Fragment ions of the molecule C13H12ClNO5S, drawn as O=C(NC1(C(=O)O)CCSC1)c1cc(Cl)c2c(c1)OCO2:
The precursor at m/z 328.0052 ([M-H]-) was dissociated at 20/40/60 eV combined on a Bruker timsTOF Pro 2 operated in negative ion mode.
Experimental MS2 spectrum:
m/z: 89.003; abundance: 5; assignment: C6HO-
m/z: 124.980; abundance: 23; assignment: C6H2ClO-
m/z: 125.041; abundance: 2
m/z: 131.038; abundance: 2
m/z: 154.991; abundance: 8; assignment: C7H4ClO2-
m/z: 159.033; abundance: 2
m/z: 166.990; abundance: 3; assignment: C8H4ClO2-
m/z: 187.028; abundance: 3; assignment: C10H5NO3-
m/z: 197.000; abundance: 4
m/z: 223.003; abundance: 3
m/z: 238.027; abundance: 100; assignment: C11H9ClNO3-
m/z: 284.015; abundance: 3; assignment: C12H11ClNO3S-
m/z: 328.005; abundance: 11; assignment: C13H11ClNO5S-
Collision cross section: 175.4
